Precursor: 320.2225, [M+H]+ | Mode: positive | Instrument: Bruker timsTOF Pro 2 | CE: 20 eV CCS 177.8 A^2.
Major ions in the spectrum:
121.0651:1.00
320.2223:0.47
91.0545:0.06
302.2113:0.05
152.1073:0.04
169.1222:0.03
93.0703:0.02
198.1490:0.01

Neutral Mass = 319.2147
Precursor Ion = C19H30NO3+
Fragments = 302.2113 C19H28NO2+, 169.1222 C10H17O2+, 152.1073 C9H14NO+, 121.0651 C8H9O+, 91.0545 C7H7+
Neutral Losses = H2O (water) to 302.2113
Diagnostic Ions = 91.0545 = benzyl/tropylium
Formula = C19H29NO3
Rdbe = 6
Groups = amide, methoxy, benzene ring
Smiles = COc1ccccc1CN(C)C(=O)CC1CCOC(C(C)C)C1
